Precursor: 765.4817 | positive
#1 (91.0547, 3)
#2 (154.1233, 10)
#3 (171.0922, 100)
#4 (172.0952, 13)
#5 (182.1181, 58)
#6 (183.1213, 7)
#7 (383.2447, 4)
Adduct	[2M+H]+
Formula	C22H30N4O2
Diagnostic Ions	91.0547 = benzyl/tropylium
Groups	amide; benzene ring; pyrrolidine; pyrazole
Smiles	C(=O)(N1CCCC1C(=O)N(C)Cc1cnn(Cc2ccccc2)c1)C(C)(C)C
Name	N-[(1-benzyl-1H-pyrazol-4-yl)methyl]-1-(2,2-dimethylpropanoyl)-N-methylpyrrolidine-2-carboxamide
Instrument	Bruker timsTOF Pro 2
Collision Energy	40 eV
Ccs	275.4
